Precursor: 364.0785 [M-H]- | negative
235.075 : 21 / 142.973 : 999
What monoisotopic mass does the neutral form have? 365.0852. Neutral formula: C18H20ClNO3S. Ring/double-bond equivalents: 9. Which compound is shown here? 2-[(4-chlorophenyl)sulfanyl]-N-[(3,4-dimethoxyphenyl)methyl]propanamide. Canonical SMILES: COc1ccc(CNC(=O)C(C)Sc2ccc(Cl)cc2)cc1OC. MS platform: Bruker timsTOF Pro 2. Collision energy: 60 eV. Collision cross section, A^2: 185.3.
